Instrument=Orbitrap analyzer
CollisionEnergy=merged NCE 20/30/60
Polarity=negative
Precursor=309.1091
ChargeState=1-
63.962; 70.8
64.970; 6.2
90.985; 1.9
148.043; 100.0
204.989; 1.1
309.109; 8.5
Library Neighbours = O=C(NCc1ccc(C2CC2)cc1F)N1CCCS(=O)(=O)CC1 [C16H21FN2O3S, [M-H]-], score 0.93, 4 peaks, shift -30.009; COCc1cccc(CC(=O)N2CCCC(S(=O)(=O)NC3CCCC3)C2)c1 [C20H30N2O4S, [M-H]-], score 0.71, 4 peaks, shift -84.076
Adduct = [M-H]-
Formula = C12H20F2N2O3S
Smiles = O=C(NC1CCC(F)(F)CC1)N1CCCS(=O)(=O)CC1
